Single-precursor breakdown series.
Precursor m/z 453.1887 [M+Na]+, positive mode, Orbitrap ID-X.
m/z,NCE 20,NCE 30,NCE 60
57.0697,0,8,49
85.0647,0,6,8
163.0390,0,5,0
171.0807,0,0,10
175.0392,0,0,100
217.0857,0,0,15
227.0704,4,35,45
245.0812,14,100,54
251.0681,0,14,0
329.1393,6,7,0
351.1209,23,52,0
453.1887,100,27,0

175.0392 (C10H7O3+) becomes the base peak at high energy, while 453.1887 (C24H30NaO7+) holds that role at low energy.
Candidate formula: C24H30O7. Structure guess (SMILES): CC(C)CC(=O)OC1c2c(ccc3ccc(=O)oc23)OC(C)(C)C1OC(=O)CC(C)C. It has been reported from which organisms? Glehnia littoralis.
